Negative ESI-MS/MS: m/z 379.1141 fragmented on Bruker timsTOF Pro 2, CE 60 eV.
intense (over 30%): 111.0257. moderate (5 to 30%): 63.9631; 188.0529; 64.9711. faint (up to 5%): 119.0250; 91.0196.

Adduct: [M-H]-
Neutral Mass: 380.1206
Fragments: 111.0257 C6H4FO-, 64.9711 HO2S-, 63.9631 O2S-
Formula: C18H21FN2O4S
Rdbe: 9
Groups: sulfonamide, benzene ring, pyridine, aryl fluoride
Smiles: O=S(=O)(CCC1CCCO1)NCc1ccc(Oc2cccc(F)c2)nc1
